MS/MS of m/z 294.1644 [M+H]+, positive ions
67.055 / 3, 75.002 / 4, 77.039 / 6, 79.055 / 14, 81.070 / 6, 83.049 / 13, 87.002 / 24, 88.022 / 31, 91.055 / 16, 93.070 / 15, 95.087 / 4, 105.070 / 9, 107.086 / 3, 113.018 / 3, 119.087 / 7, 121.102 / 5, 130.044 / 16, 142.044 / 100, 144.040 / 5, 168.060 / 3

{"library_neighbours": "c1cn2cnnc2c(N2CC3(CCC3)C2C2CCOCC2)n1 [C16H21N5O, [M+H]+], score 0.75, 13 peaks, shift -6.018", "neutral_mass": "293.1562", "candidate_formulas": "C20H20FN (-2.9 ppm), C15H23N3OS (+3.2 ppm), C7H19F4N7O (-5.4 ppm), C12H19N7O2 (-9.9 ppm); 18 CHNOPSFCl formulas within 10 ppm", "formula": "C15H23N3OS", "rdbe": "6", "smiles": "CCc1nsc(N2CC3(CCC3)C2C2CCOCC2)n1", "name": "2-(3-ethyl-1,2,4-thiadiazol-5-yl)-1-(oxan-4-yl)-2-azaspiro[3.3]heptane", "instrument": "Bruker timsTOF Pro 2", "collision_energy": "40 eV", "ccs": "166.2"}
